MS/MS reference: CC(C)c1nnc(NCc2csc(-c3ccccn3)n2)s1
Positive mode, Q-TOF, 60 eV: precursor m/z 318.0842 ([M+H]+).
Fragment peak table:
Mass	RelativeIntensity	label
70.995	885
78.034	202	C5H4N+
104.049	20
105.045	999
131.061	102
175.033	215	C9H7N2S+
CCS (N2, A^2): 171.7
